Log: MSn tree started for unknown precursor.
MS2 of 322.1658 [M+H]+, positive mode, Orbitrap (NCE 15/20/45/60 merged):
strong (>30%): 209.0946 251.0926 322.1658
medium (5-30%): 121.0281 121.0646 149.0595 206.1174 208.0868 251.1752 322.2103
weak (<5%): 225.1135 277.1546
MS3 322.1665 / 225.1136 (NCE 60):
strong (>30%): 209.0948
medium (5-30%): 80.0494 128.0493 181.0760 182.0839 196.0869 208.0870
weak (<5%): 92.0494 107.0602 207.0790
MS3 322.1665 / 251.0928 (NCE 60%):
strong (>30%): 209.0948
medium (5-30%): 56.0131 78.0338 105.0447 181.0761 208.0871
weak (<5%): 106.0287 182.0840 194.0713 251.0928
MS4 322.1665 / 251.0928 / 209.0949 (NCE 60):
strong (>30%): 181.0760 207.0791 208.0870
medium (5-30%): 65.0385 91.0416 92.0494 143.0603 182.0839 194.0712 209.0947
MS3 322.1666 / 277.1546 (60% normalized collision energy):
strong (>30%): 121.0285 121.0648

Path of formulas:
C18H20N5O+, minus C5H7NO gives C13H13N4+
C18H20N5O+, minus C4H9N gives C14H11N4O+, minus CNO gives C13H11N3+
{"formula": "C18H19N5O", "smiles": "O=C(NCc1ccc(-n2cnc3ccccc32)nc1)NC1CCC1"}
